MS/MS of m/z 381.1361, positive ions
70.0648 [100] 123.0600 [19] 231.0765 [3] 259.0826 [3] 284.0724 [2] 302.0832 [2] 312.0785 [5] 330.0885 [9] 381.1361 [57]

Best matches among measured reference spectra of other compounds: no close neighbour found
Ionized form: [M+H]+
Based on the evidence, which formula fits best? C20H17FN4O3
What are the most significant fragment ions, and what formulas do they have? 330.0885 C19H12N3O3+; 312.0785 C16H11FN3O3+; 259.0826 C12H11N4O3+; 123.0600 C8H8F+; 70.0648 C4H8N+
Unsaturation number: 14
Substructure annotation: lactam; benzene ring; aryl fluoride
Molecule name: Tulrampator
Structure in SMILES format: O=C1c2cc3nnn(CCc4cccc(F)c4)c(=O)c3cc2OCN1C1CC1
Which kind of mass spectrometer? Orbitrap ID-X
Energy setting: 20% (normalized)
